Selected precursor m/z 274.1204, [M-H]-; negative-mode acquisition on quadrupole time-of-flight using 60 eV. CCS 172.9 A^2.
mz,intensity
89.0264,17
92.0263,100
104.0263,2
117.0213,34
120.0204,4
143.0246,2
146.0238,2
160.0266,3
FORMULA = C14H17N3O3
GROUPS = amide; benzene ring
SMILES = Cc1nonc1NC(=O)c1ccc(OCC(C)C)cc1
NAME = N-(4-methyl-1,2,5-oxadiazol-3-yl)-4-(2-methylpropoxy)benzamide
